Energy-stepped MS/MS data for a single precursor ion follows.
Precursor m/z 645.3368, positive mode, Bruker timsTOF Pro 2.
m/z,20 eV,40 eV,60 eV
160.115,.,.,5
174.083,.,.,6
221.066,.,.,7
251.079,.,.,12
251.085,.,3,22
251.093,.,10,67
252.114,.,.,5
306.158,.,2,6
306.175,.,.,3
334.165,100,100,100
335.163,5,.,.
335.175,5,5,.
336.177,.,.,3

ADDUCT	[2M+Na]+
FRAGMENTS	334.165 C17H21N5NaO+; 251.093 C14H11N4O+
FORMULA	C17H21N5O
NAME	5-methyl-1-{1-[(pyrrolidin-2-yl)methyl]-1H-1,2,3-triazole-4-carbonyl}-2,3-dihydro-1H-indole
SMILES	Cc1ccc2c(c1)CCN2C(=O)c1cn(CC2CCCN2)nn1
